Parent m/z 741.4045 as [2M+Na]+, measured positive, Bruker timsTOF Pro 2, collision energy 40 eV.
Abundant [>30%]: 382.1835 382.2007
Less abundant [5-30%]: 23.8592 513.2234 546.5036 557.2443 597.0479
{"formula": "C17H25N7O2"}
